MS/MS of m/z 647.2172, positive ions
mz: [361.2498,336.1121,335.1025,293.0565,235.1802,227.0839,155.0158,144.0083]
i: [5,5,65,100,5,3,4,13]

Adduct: [2M+Na]+
Formula: C14H20N2O4S
Fragments: 293.0565 C11H14N2NaO4S+, 144.0083 C8H2NO2+
Name: N-(3-methyl-1,1-dioxo-1lambda6-thiolan-3-yl)-2-(propan-2-yloxy)pyridine-3-carboxamide
Smiles: CC(C)Oc1ncccc1C(=O)NC1(C)CCS(=O)(=O)C1
Instrument: Bruker timsTOF Pro 2
Collision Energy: 60 eV
Ccs: 249.9
